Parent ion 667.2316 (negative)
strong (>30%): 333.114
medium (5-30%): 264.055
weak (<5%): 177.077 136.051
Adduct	[2M-H]-
Neutral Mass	334.1197
Formula	C16H19ClN4O2
Precursor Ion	C32H37Cl2N8O4-
Fragments	136.051 C6H6N3O-
Groups	phenol, methoxy, tertiary amine, benzene ring, piperazine, pyrimidine, aryl chloride
Smiles	COc1ccnc(N2CCN(Cc3cc(O)cc(Cl)c3)CC2)n1
Instrument	Bruker timsTOF Pro 2
Collision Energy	60 eV
Ccs	243.0
